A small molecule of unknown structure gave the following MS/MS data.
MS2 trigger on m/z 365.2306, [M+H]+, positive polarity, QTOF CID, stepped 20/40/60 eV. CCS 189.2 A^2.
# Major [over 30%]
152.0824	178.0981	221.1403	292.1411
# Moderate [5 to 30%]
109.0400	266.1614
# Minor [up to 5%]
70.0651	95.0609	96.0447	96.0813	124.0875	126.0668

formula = C17H28N6O3
smiles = COc1ccnc(N2CCN(C(C)C(=O)NC(=O)NC(C)(C)C)CC2)n1
